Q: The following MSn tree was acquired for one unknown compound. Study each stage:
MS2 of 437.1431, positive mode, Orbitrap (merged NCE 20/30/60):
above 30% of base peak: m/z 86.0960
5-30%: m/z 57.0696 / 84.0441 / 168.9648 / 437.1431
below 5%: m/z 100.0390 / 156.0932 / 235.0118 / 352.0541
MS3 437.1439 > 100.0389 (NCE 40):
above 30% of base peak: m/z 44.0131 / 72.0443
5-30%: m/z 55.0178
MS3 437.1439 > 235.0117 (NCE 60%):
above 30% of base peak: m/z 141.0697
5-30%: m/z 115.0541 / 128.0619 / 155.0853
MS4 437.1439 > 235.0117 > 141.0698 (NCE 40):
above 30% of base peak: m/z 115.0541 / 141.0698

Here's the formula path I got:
C21H30BrN2O3+ -(C17H24BrNO)-> C4H6NO2+
C21H30BrN2O3+ -(C9H18N2O3)-> C12H12Br+ -(CH3Br)-> C11H9+
adduct: [M+H]+
formula: C21H29BrN2O3
smiles: CC(C)CN1CC(C(=O)NCC2(c3ccc(Br)cc3)CCOCC2)CC1=O
